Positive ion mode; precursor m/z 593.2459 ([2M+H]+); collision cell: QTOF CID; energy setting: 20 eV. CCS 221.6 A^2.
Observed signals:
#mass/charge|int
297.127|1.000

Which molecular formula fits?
C14H20N2O3S
